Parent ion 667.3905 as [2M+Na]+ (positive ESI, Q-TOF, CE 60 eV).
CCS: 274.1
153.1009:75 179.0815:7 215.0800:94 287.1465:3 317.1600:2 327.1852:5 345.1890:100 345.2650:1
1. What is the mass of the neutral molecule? 322.2005
2. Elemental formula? C16H26N4O3
3. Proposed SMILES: C(NC(=O)Nc1ccc(OCC(C)C)nc1)C1(O)CCN(C)C1
4. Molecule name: 3-[(3-hydroxy-1-methylpyrrolidin-3-yl)methyl]-1-[6-(2-methylpropoxy)pyridin-3-yl]urea
